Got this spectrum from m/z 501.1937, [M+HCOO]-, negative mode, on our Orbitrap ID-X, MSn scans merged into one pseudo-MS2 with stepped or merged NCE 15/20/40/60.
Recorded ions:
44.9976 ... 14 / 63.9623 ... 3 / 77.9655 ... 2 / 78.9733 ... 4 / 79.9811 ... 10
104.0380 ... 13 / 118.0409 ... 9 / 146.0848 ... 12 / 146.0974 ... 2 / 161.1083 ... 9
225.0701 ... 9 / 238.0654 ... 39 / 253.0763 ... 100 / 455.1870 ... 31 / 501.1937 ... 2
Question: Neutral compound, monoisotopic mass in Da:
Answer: 456.1944
Question: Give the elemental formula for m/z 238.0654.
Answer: C10H12N3O2S-
Question: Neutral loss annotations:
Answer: CH2O2 (formic acid from the adduct) to 455.1870
Question: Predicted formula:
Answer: C22H28N6O3S
Question: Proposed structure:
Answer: CCC(C)n1nnc2cc(S(=O)(=O)N3CCC(C(=O)NCc4cccnc4)CC3)ccc21
Question: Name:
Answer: 1-{[1-(BUTAN-2-YL)-1H-1,2,3-BENZOTRIAZOL-5-YL]SULFONYL}-N-[(PYRIDIN-3-YL)METHYL]PIPERIDINE-4-CARBOXAMIDE
